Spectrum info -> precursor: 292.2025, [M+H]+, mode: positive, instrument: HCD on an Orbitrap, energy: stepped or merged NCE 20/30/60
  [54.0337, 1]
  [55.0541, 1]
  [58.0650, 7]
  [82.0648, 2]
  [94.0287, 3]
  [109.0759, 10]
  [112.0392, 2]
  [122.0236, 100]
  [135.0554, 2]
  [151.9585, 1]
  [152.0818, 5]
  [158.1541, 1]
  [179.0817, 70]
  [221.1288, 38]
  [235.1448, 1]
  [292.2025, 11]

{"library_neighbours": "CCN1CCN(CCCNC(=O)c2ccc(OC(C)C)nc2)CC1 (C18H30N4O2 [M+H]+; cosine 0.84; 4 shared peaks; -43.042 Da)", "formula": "C16H25N3O2", "precursor_ion": "C16H26N3O2+", "fragments": "221.1288 C12H17N2O2+, 179.0817 C9H11N2O2+, 122.0236 C6H4NO2+, 109.0759 C6H9N2+, 94.0287 C5H4NO+, 58.0650 C3H8N+", "smiles": "CC(C)Oc1ccc(C(=O)NCC(C)N(C)C2CC2)cn1"}
